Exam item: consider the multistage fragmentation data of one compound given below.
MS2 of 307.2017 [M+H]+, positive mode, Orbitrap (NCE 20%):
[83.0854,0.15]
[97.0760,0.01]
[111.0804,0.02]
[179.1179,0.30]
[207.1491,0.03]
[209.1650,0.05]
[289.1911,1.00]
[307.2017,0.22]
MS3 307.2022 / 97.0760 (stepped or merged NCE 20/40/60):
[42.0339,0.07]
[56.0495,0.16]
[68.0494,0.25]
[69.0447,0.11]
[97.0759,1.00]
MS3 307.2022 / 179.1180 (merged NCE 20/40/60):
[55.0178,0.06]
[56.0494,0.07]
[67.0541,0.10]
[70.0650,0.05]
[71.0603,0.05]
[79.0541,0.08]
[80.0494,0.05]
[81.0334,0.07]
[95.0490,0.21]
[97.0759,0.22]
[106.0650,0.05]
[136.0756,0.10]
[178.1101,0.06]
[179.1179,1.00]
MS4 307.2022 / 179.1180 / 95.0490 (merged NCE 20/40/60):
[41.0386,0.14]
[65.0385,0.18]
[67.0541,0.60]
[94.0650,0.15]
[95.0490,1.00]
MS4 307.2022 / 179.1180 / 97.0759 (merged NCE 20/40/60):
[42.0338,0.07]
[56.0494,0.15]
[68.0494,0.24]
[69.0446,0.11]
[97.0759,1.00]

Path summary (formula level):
C17H27N2O3+, minus C12H18O3 gives C5H9N2+
C17H27N2O3+, minus C7H12O2 gives C10H15N2O+, minus C4H8N2 gives C6H7O+
C17H27N2O3+, minus C7H12O2 gives C10H15N2O+, minus C5H6O gives C5H9N2+
Neutral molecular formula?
C17H26N2O3
Annotated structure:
O=C(C1CCCCC1)N1CCN(CC(O)c2ccco2)CC1
